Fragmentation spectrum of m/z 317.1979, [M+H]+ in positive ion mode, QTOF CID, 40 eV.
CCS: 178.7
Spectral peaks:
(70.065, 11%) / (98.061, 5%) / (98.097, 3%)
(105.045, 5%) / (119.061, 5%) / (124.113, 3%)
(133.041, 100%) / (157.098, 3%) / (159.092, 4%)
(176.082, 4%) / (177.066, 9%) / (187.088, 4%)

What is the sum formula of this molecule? C17H24N4O2. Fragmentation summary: 177.066 C9H9N2O2+; 133.041 C7H5N2O+; 119.061 C7H7N2+; 105.045 C6H5N2+; 70.065 C4H8N+. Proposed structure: O=C(c1cc(C#N)cn1C)N1CCOC(CN(C)CC2CC2)C1.
